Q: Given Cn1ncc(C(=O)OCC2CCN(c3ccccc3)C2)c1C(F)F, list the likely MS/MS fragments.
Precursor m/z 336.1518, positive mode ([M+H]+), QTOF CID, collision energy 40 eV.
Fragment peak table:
159.037|100 [C6H5F2N2O+];160.113|58;132.081|30;106.066|24 [C7H8N+];104.050|20 [C7H6N+];158.097|19;145.089|13 [C10H11N+];118.066|10 [C8H8N+];77.039|6 [C6H5+];144.081|5 [C10H10N+];130.066|5;143.073|3 [C10H9N+];139.031|3;131.075|2;117.057|2 [C8H7N+]
Collision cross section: 170.7
